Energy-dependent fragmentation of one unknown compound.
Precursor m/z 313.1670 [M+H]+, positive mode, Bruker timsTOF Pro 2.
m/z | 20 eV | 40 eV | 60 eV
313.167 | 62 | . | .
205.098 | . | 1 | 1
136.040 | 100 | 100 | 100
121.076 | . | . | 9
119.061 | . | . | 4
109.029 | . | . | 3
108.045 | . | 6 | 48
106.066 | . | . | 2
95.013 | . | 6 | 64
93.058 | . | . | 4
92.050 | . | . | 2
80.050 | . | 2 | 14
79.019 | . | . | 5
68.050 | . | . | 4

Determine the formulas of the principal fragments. 136.040 C7H6NO2+; 108.045 C6H6NO+; 80.050 C5H6N+
Anyone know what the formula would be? C17H20N4O2
Write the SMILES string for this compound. Cc1ccncc1N1CCN(C(=O)c2ccc(=O)n(C)c2)CC1
